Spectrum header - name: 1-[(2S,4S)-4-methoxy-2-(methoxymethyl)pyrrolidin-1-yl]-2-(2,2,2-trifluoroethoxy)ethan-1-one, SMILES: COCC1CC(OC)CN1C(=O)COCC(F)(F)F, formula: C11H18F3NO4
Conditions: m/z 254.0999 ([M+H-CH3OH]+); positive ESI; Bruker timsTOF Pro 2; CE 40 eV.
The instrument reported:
high [30-100%]: 82.065 [C5H8N+]; 113.021 [C3H4F3O+]. mid [5-30%]: 67.043 [C4H5N+]; 83.010 [C2H2F3+]; 94.064 [C6H8N+]; 94.067; 96.080 [C6H10N+]; 114.091 [C6H12NO+]; 154.046; 194.079 [C8H11F3NO+]; 254.095. low [0-5%]: 71.048 [C4H7O+]; 80.049 [C5H6N+]; 80.051; 81.034; 81.058 [C5H7N+]; 86.060 [C4H8NO+]; 97.067; 126.091 [C7H12NO+].
CCS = 144.0
